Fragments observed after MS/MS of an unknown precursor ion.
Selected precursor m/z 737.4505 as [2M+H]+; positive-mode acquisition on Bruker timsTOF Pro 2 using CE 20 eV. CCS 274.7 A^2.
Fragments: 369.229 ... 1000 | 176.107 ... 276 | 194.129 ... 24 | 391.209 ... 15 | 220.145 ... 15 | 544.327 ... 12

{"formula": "C21H28N4O2", "smiles": "CCC(=O)Nc1ccc(C(C)NC(=O)N2CCC(n3cccc3)CC2)cc1", "name": "N-[1-(4-propanamidophenyl)ethyl]-4-(1H-pyrrol-1-yl)piperidine-1-carboxamide"}
